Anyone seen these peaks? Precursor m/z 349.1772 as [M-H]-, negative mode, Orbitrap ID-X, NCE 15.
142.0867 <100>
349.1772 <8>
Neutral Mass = 350.1842
Formula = C18H26N2O5
Groups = carboxylic acid, methoxy, urea, benzene ring, piperidine
Smiles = COc1cccc(C(CNC(=O)N2CCC(C)(C(=O)O)CC2)OC)c1
